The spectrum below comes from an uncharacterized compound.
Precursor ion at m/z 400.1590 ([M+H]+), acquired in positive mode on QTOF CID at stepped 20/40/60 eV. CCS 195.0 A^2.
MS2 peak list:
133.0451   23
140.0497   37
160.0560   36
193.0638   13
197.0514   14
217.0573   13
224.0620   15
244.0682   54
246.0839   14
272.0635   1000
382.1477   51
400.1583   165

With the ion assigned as [M+H]+, the free molecule has mass 400.1590 - 1.0073 = 399.1517.
formula_candidates=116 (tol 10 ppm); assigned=C20H19F2N5O2; error=+2.6 ppm; rdbe=13
What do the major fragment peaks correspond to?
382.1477 C20H18F2N5O+, loss of water (H2O)
272.0635 C14H8F2N3O+, loss of C6H12N2O
244.0682 C13H8F2N3+, loss of C7H12N2O2
Q: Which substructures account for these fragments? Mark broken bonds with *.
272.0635 *C(=O)c1cnn2c(C(F)F)cc(-c3ccccc3)nc12
244.0682 *c1cnn2c(C(F)F)cc(-c3ccccc3)nc12
Answer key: 7-(difluoromethyl)-N-[(2-oxopiperidin-4-yl)methyl]-5-phenylpyrazolo[1,5-a]pyrimidine-3-carboxamide (C20H19F2N5O2); SMILES O=C1CC(CNC(=O)c2cnn3c(C(F)F)cc(-c4ccccc4)nc23)CCN1
